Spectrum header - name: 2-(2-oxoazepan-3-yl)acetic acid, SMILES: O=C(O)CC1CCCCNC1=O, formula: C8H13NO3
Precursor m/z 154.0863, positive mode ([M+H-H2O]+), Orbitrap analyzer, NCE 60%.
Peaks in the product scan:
strong (>30%): 55.054 [C4H7+]
medium (5-30%): 41.039 [C3H5+] 54.034 [C3H4N+] 56.050 [C3H6N+] 70.065 [C4H8N+] 79.054 [C6H7+] 81.070 [C6H9+] 82.065 [C5H8N+] 98.097 [C6H12N+]
weak (<5%): 42.034 [C2H4N+] 53.039 [C4H5+] 69.070 [C5H9+] 80.050 [C5H6N+] 84.081 [C5H10N+] 96.081 [C6H10N+] 97.008 126.092 [C7H12NO+]
